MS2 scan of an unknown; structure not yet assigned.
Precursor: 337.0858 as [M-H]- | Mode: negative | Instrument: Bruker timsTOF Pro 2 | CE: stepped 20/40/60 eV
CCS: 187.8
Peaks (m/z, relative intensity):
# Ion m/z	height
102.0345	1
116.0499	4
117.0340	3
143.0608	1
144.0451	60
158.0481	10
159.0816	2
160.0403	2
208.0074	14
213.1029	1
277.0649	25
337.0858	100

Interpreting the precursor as [M-H]- gives M = 337.0858 + 1.0073, i.e. 338.0931 Da.
Mass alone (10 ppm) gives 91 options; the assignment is C15H18N2O5S, error -1.7 ppm, RDBE 8.
Identify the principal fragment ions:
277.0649 C13H13N2O3S-, loss of C2H4O2
208.0074 C9H6NO3S-, loss of C6H11NO2
144.0451 C9H6NO-, loss of C6H11NO4S
116.0499 C8H6N-, loss of C7H11NO5S
Q: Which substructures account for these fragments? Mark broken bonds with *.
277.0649 *C(NS(=O)(=O)c1cnc(-c2ccccc2)o1)C(C)C
208.0074 *S(=O)(=O)c1cnc(-c2ccccc2)o1
144.0451 *c1cnc(-c2ccccc2)o1
These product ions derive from COC(=O)C(NS(=O)(=O)c1cnc(-c2ccccc2)o1)C(C)C, molecular formula C15H18N2O5S.
